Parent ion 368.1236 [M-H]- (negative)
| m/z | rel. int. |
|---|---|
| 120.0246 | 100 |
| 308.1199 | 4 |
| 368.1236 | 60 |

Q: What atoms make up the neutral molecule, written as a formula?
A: C20H20FN3OS
Q: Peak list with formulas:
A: 308.1199 C18H15FN3O-; 120.0246 C7H3FN-
Q: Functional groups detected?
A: amide, aniline nitrogen, nitrile, thioether, benzene ring, aryl fluoride
Q: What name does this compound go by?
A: 4-fluoro-2-({[2-methyl-3-(thiomorpholine-4-carbonyl)phenyl]amino}methyl)benzonitrile
Q: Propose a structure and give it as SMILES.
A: Fc1ccc(C#N)c(CNc2cccc(C(=O)N3CCSCC3)c2C)c1
Q: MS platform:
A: Bruker timsTOF Pro 2
Q: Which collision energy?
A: 20/40/60 eV combined
Q: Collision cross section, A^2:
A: 193.0
